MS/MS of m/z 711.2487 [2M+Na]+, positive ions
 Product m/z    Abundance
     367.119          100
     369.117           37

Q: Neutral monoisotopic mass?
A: 344.1292
Q: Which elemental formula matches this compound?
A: C19H21ClN2O2
Q: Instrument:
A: Bruker timsTOF Pro 2
Q: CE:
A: 40 eV
Q: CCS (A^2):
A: 259.8
